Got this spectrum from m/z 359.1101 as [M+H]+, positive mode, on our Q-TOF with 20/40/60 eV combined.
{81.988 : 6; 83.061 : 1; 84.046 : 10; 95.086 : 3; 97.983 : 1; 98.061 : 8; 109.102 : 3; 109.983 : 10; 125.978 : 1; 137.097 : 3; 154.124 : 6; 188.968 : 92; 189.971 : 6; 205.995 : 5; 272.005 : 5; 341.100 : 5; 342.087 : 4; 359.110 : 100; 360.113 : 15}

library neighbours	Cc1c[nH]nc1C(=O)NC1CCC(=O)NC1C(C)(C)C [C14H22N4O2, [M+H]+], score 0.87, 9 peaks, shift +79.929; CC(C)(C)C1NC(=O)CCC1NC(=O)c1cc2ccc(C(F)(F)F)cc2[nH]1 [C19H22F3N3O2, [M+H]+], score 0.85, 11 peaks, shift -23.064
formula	C15H22N2O4S2
precursor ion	C15H23N2O4S2+
fragments	341.100 C15H21N2O3S2+; 205.995 C6H8NO3S2+; 188.968 C6H5O3S2+; 154.124 C9H16NO+; 109.983 C5H2OS+; 98.061 C5H8NO+; 84.046 C4H6NO+; 81.988 C4H2S+
neutral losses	H2O (water) to 341.100
smiles	CC(C)(C)C1NC(=O)CCC1NC(=O)c1cc(S(C)(=O)=O)cs1
